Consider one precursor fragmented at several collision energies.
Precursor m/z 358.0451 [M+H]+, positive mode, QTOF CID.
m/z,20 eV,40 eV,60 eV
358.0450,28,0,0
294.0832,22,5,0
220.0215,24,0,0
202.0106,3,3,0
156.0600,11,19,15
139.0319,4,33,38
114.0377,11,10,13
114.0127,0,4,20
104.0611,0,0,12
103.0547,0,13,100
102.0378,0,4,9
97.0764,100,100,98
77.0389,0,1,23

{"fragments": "139.0319 C6H7N2S+; 114.0127 C3H4N3S+; 103.0547 C8H7+; 77.0389 C6H5+", "formula": "C14H16ClN3O2S2", "smiles": "CC(c1cccc(Cl)c1)S(=O)(=O)c1nnc(N2CCCC2)s1"}
